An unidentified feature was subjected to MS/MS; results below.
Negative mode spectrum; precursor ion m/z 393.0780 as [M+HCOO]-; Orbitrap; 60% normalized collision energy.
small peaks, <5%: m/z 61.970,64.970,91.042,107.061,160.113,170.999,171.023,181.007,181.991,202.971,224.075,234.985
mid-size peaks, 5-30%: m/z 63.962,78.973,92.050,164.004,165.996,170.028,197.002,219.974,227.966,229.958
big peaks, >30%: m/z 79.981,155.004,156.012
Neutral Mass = 348.0814
Precursor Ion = C14H21N2O7S2-
Fragments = 156.012 C6H6NO2S-, 155.004 C6H5NO2S-, 79.981 H2NO2S-
Formula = C13H20N2O5S2
Rdbe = 5
Groups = methoxy; sulfonamide; benzene ring
Smiles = COC1CC(NS(=O)(=O)c2cccc(S(N)(=O)=O)c2)C1(C)C
